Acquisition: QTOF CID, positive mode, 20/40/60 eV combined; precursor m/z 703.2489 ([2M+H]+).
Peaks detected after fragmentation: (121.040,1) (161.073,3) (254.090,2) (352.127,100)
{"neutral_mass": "351.1195", "precursor_ion": "C34H33F6N6O4+", "fragments": "352.127 C17H17F3N3O2+", "formula": "C17H16F3N3O2", "rdbe": "10", "groups": "amide, benzene ring, pyridine, trifluoromethyl", "smiles": "O=C(Nc1cccc(OCC(F)(F)F)c1)c1ccc(NC2CC2)nc1"}
